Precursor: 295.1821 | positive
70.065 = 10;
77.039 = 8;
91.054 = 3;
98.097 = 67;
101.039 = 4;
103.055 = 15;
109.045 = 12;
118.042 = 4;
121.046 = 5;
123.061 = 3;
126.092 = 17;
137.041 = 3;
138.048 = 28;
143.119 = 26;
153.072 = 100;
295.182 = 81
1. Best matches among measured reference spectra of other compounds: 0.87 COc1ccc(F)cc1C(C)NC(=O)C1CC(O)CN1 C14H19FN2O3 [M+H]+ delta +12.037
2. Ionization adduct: [M+H]+
3. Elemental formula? C16H23FN2O2
4. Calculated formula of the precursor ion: C16H24FN2O2+
5. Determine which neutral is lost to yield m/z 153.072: C7H14N2O
6. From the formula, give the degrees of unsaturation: 6
7. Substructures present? amide; methoxy; secondary amine; benzene ring; piperidine; aryl fluoride
8. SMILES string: COc1cc(C(C)NC(=O)C2(C)CCCNC2)ccc1F
9. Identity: N-[1-(4-fluoro-3-methoxyphenyl)ethyl]-3-methylpiperidine-3-carboxamide
10. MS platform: Bruker timsTOF Pro 2
11. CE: 20/40/60 eV combined
12. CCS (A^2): 175.2
